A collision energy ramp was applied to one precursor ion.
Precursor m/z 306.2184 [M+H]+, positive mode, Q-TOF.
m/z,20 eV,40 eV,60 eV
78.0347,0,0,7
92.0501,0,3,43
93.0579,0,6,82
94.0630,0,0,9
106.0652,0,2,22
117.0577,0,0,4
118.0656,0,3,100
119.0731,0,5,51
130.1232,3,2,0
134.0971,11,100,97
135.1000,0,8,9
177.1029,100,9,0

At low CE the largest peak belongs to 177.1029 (C10H13N2O+); by high CE, 118.0656 (C8H8N+) is largest.
FORMULA	C17H27N3O2
SMILES	CCCC1CN(C(=O)NC(c2ccccn2)C(C)C)CCO1
